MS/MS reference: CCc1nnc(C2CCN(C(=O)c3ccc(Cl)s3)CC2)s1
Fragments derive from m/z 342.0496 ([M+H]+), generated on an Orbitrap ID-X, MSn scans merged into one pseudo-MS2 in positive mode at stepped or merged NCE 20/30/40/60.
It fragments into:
67.0541 [5] C5H7+; 72.9838 [95]; 116.9559 [13] C4H2ClS+; 144.9508 [100] C5H2ClOS+; 153.0479 [7] C7H9N2S+; 181.0793 [34] C9H13N2S+; 224.0852 [71] C10H14N3OS+; 342.0493 [23] C14H17ClN3OS2+
